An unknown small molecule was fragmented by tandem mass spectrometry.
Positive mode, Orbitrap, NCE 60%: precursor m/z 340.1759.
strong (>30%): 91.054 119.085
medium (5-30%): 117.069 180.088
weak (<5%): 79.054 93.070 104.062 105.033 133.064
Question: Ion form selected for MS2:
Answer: [M+H]+
Question: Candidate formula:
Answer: C18H21N5O2
Question: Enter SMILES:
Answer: CCc1ccc(CN(C(C)=O)c2nc3nc(C)c(C)c(=O)n3[nH]2)cc1
Question: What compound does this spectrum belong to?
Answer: N-{5,6-DIMETHYL-7-OXO-4H,7H-[1,2,4]TRIAZOLO[1,5-A]PYRIMIDIN-2-YL}-N-[(4-ETHYLPHENYL)METHYL]ACETAMIDE
